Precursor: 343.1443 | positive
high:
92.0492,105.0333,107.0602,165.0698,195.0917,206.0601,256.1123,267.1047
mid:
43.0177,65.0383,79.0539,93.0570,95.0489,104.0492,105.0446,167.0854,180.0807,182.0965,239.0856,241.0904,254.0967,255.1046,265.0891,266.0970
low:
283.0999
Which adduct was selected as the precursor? [M+H]+
Possible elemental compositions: C22H18N2O2 (+0.6 ppm), C15H18N8S (-1.4 ppm), C14H28ClO5P (+2.1 ppm); 35 CHNOPSFCl formulas within 5 ppm
Which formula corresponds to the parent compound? C22H18N2O2
Output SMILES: CC1=NN(c2ccccc2)C(=O)C(c2ccccc2)(c2ccccc2)O1
Which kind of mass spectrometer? Orbitrap ID-X
Collision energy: NCE 60
